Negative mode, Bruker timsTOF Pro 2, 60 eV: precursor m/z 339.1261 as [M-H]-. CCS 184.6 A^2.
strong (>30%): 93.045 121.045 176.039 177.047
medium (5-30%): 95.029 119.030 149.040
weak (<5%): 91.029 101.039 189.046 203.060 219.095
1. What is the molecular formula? C18H17FN4O2
2. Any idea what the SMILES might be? CC(C)n1[nH]c(-c2ccc(F)cc2)c(C(=O)Nc2ccccn2)c1=O
